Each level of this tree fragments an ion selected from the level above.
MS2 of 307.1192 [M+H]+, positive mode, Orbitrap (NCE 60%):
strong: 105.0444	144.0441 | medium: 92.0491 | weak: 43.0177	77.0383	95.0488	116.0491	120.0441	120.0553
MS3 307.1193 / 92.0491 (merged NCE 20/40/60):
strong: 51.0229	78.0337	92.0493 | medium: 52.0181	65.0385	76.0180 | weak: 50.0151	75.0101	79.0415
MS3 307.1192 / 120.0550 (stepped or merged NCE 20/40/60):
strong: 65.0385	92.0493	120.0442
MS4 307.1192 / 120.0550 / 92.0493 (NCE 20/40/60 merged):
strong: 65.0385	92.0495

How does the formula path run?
C17H15N4O2+, minus C11H9NO2 gives C6H6N3+, minus N2 gives C6H6N+
Formula	C17H14N4O2
Name	5-methyl-3-phenyl-N'-(4-pyridinylmethylene)-4-isoxazolecarbohydrazide
Smiles	Cc1onc(-c2ccccc2)c1C(=O)NN=Cc1ccncc1
